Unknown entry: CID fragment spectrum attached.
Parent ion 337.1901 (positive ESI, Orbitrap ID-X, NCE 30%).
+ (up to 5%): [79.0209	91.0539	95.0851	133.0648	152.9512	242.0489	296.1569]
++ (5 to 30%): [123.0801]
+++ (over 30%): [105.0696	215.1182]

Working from [M+H-H2O]+: M = 337.1901 + 17.0033 = 354.1934 Da.
Entry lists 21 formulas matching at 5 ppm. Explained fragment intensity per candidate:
C15H27N6O2P +0.2 ppm, 95%
C11H24F2N8O3 -1.6 ppm, 94%
C14H23FN8O2 +1.7 ppm, 95%
C21H26N2O3 -2.7 ppm, 95%
Parsimony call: C21H26N2O3 (-2.7 ppm, RDBE 10) beats C15H27N6O2P, which covers the fragments equally but needs more heteroatom kinds.
Assign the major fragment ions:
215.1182 C13H15N2O+, loss of C8H10O
123.0801 C8H11O+, loss of C13H14N2O
105.0696 C8H9+, loss of C13H16N2O2
95.0851 C7H11+, loss of C14H14N2O2
91.0539 C7H7+, loss of C14H18N2O2; benzyl/tropylium
Fragment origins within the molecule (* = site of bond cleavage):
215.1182 *Nc1cccn(Cc2ccc(C)cc2)c1=O
123.0801 *C(=O)CC1(*)CCCCC1
105.0696 *Cc1ccc(C)cc1
95.0851 *CC1(*)CCCCC1
The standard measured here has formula C21H26N2O3 and structure Cc1ccc(Cn2cccc(NC(=O)CC3(O)CCCCC3)c2=O)cc1.
